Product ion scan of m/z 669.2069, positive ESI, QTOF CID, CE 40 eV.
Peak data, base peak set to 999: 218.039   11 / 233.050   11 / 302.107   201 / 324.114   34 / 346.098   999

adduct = [2M+Na]+
formula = C15H15F2N3O3
rdbe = 9
smiles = CCCc1nn(C2CCN(c3c(F)cccc3F)C2=O)c(=O)o1
